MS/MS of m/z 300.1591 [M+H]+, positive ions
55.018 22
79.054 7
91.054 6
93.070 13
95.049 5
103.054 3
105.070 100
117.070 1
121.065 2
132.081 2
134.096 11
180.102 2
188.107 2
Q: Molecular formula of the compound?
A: C18H21NO3
Q: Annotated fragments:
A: 105.070 C8H9+, 93.070 C7H9+, 55.018 C3H3O+
Q: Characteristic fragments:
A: 91.054 = benzyl/tropylium
Q: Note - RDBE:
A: 9
Q: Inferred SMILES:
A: C(CN(CC(=O)O)C(=O)C1CC2C=CC1C2)c1ccccc1
Q: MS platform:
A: Orbitrap ID-X
Q: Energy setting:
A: NCE 60%
